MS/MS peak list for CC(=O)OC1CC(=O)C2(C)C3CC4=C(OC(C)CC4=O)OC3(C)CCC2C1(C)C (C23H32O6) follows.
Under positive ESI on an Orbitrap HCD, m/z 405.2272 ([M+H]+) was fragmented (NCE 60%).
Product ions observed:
| m/z | rel. int. | ion |
|---|---|---|
| 69.0332 | 100 | C4H5O+ |
| 99.0074 | 89 | C4H3O3+ |
| 105.0696 | 70 | C8H9+ |
| 107.0852 | 63 | C8H11+ |
| 119.0853 | 89 | C9H11+ |
| 121.1010 | 57 | C9H13+ |
| 123.0438 | 80 | C7H7O2+ |
| 133.1009 | 54 | C10H13+ |
| 141.0545 | 76 | C7H9O3+ |
| 145.1010 | 92 | C11H13+ |
| 173.1324 | 51 | C13H17+ |
| 187.1482 | 52 | C14H19+ |
